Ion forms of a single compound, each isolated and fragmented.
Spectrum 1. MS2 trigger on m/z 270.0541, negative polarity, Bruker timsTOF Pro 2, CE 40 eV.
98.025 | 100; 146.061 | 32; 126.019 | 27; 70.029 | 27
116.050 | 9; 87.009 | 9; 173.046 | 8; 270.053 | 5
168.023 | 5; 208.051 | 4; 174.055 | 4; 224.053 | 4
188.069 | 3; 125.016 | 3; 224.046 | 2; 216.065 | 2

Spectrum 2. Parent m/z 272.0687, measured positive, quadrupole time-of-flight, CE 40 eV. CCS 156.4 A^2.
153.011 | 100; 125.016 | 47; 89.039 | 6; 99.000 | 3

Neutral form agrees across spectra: 271.0614 from 270.0541 as [M-H]-; 271.0614 from 272.0687 as [M+H]+.
{"formula": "C12H14ClNO4", "fragments": "from the [M+H]+ precursor, 153.011 C8H6ClO+; 125.016 C7H6Cl+; 89.039 C7H5+", "smiles": "c1c(C)ccc(C(=O)NCC(C)(O)C(=O)O)c1Cl"}
